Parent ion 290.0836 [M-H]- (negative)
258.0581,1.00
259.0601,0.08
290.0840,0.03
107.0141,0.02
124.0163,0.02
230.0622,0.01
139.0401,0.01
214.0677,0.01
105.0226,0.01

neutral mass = 291.0907
formula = C15H14FNO4
precursor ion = C15H13FNO4-
smiles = COC(=O)Cc1occc1C(=O)Nc1ccc(C)c(F)c1
instrument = Bruker timsTOF Pro 2
collision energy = 20 eV
ccs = 163.9
